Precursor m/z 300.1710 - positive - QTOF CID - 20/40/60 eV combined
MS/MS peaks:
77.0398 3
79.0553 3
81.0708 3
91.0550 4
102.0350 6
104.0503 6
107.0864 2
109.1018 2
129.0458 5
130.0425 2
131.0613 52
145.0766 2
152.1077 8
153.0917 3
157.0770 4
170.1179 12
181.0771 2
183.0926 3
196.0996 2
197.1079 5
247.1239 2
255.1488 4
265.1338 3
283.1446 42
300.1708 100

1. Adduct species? [M+H]+
2. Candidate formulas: C17H21N3O2 (+1.2 ppm), C11H27Cl2N5 (-2.1 ppm), C9H26ClN7S (-7.3 ppm), C15H20F3N3 (+9.3 ppm); 22 CHNOPSFCl formulas within 10 ppm
3. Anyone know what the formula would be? C17H21N3O2
4. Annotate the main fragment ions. 283.1446 C17H19N2O2+; 197.1079 C13H13N2+; 170.1179 C9H16NO2+; 152.1077 C9H14NO+; 131.0613 C8H7N2+; 129.0458 C8H5N2+; 104.0503 C7H6N+; 102.0350 C7H4N+
5. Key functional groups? amide, aniline nitrogen, nitrile, benzene ring, piperidine
6. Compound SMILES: N#Cc1ccc(N2CCC(C3OCCC3C(N)=O)CC2)cc1
7. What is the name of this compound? (2R,3S)-2-[1-(4-cyanophenyl)piperidin-4-yl]oxolane-3-carboxamide
